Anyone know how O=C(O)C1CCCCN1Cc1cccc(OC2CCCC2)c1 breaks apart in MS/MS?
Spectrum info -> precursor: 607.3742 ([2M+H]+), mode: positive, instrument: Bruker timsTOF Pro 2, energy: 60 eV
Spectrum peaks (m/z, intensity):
ProductMz Rel. Int.       Ion
=============================
 107.0478        21    C7H7O+
 175.0990        19 C11H13NO+
 175.1119       100  C12H15O+
 298.1380        13
 304.1867        17
Collision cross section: 251.0
